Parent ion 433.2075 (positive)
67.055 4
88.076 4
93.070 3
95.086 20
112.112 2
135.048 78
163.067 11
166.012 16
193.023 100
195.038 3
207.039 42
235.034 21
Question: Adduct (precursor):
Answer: [M+H]+
Question: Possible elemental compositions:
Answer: C22H29FN4O2S (+1.6 ppm), C26H34Cl2O (+3.6 ppm), C14H34ClFN8S2 (-4.2 ppm), C13H29FN6O9 (+5.1 ppm); 149 CHNOPSFCl formulas within 10 ppm
Question: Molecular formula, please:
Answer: C22H29FN4O2S
Question: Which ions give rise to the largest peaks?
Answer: 235.034 C11H8FN2OS+; 207.039 C10H8FN2S+; 193.023 C9H6FN2S+
Question: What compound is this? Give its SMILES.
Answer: O=C(CSc1ncc(-c2ccc(F)cc2)[nH]1)NCC1(N2CCOCC2)CCCCC1
Question: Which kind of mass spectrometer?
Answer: Bruker timsTOF Pro 2
Question: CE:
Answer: 60 eV
Question: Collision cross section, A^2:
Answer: 197.7
